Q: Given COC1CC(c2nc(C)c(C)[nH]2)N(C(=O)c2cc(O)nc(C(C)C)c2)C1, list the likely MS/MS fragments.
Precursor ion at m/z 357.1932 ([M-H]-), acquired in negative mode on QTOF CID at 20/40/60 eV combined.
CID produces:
108.0824 | 38
133.0771 | 75
136.0774 | 93
161.0719 | 111
179.0830 | 80
189.0672 | 54
190.0760 | 120
191.0824 | 152
216.0908 | 39
217.0982 | 70
325.1669 | 1000
357.1932 | 94
Collision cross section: 197.2
